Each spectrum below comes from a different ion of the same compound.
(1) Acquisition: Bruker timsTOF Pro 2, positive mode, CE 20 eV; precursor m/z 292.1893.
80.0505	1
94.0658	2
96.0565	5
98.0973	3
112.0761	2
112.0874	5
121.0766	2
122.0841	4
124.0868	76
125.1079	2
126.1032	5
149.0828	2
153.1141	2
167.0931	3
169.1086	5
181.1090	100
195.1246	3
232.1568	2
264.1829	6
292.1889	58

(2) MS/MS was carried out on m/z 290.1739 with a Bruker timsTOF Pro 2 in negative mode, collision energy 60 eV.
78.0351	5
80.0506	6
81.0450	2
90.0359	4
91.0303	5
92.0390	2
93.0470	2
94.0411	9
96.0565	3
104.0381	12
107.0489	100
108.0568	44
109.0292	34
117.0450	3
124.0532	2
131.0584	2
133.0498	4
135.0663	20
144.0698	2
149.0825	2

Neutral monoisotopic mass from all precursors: 291.1820 from 292.1893 as [M+H]+, 291.1812 from 290.1739 as [M-H]-.
{"formula": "C13H21N7O", "fragments": "from the [M-H]- precursor, 135.0663 C6H7N4-, 108.0568 C5H6N3-, 104.0381 C6H4N2-, 94.0411 C4H4N3-, 80.0506 C5H6N-", "name": "1-ethyl-5-{[(3S,4S)-3-methoxy-4-(1H-1,2,3-triazol-4-yl)pyrrolidin-1-yl]methyl}-4-methyl-1H-1,2,3-triazole", "smiles": "CCn1nnc(C)c1CN1CC(OC)C(c2c[nH]nn2)C1"}
